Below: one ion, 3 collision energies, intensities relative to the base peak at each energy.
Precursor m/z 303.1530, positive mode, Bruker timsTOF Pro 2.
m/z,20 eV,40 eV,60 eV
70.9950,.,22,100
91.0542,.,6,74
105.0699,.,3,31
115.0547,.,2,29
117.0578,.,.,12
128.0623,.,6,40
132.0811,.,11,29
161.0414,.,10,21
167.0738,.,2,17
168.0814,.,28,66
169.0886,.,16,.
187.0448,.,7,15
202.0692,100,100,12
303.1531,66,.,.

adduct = [M+H]+
fragments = 202.0692 C12H12NS+; 187.0448 C11H9NS+; 105.0699 C8H9+; 91.0542 C7H7+
formula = C17H22N2OS
smiles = c1ccc(CCc2nc(CNC3CCOCC3)cs2)cc1
